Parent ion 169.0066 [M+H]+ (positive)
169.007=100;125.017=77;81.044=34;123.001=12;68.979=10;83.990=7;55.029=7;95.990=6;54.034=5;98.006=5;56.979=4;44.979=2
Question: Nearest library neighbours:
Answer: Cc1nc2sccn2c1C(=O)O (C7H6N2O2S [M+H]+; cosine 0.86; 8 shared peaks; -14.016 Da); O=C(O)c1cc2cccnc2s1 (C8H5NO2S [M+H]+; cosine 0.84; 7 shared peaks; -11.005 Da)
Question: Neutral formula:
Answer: C6H4N2O2S
Question: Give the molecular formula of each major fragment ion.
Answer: 125.017 C5H5N2S+; 123.001 C5H3N2S+
Question: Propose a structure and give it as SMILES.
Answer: O=C(O)c1cn2ccnc2s1
Question: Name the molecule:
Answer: IMIDAZO[2,1-B]THIAZOLE-2-CARBOXYLIC ACID
Question: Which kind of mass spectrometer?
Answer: Orbitrap ID-X, MSn scans merged into one pseudo-MS2
Question: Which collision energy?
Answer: merged NCE 20/40/45/60
